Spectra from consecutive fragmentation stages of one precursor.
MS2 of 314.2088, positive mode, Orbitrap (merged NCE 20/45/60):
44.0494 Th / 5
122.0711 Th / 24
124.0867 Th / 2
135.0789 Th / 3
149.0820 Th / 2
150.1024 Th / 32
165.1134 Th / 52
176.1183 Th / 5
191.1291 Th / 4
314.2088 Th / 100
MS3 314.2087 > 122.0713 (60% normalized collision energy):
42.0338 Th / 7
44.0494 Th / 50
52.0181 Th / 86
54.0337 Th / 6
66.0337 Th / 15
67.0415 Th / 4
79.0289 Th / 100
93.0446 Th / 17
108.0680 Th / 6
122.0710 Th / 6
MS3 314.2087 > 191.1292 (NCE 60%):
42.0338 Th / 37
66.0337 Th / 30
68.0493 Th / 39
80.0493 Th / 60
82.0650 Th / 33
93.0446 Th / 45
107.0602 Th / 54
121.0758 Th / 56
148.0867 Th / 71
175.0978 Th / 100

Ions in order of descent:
C16H24N7+ -(C10H16N4)-> C6H8N3+
C16H24N7+ -(C6H9N3)-> C10H15N4+
ADDUCT	[M+H]+
FORMULA	C16H23N7
NAME	6-[4-(5-Ethylpyrimidin-2-yl)piperazin-1-yl]-N,N-dimethylpyridazin-3-amine
SMILES	CCc1cnc(N2CCN(c3ccc(N(C)C)nn3)CC2)nc1
